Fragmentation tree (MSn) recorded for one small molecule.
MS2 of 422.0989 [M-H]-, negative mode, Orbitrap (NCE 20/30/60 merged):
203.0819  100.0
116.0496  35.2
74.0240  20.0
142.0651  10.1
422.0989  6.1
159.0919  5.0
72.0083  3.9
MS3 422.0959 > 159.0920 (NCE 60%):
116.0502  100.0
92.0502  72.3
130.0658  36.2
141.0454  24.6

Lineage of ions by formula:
C22H17FN3O3S- -(C12H6FNO3S)-> C10H11N2-
{"formula": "C22H18FN3O3S", "smiles": "O=C(Cc1csc(-c2ccc(F)cc2)n1)NC(Cc1c[nH]c2ccccc12)C(=O)O"}
